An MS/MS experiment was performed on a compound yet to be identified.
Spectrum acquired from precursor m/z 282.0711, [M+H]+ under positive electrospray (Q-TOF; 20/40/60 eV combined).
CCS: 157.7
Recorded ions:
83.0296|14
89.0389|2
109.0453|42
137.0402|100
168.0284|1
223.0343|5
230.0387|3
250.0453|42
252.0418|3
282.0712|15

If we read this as [M+H]+, the neutral should be 282.0711 - 1.0073 = 281.0638 Da.
Of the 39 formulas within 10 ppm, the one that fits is C12H12FN3O2S (+1.4 ppm, RDBE 8).
Given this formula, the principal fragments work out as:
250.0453 C11H9FN3OS+, loss of methanol (CH4O)
137.0402 C8H6FO+, loss of C4H7N3OS
109.0453 C7H6F+, loss of C5H7N3O2S; fluorobenzyl
Here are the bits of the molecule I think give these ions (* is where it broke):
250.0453 *Cc1nsc(NC(=O)c2cc(C)ccc2F)n1
137.0402 *C(=O)c1cc(C)ccc1F
109.0453 *c1cc(C)ccc1F
On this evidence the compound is 2-fluoro-N-[3-(methoxymethyl)-1,2,4-thiadiazol-5-yl]-5-methylbenzamide (C12H12FN3O2S), SMILES COCc1nsc(NC(=O)c2cc(C)ccc2F)n1.
